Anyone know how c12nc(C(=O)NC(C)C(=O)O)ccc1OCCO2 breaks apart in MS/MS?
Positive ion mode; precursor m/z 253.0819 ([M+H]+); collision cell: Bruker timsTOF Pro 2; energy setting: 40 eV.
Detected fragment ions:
Large [above 30% of base peak]: 136.0397 [C7H6NO2+]
Medium [5-30%]: 80.0134 [C4H2NO+] 164.0348 [C8H6NO3+]
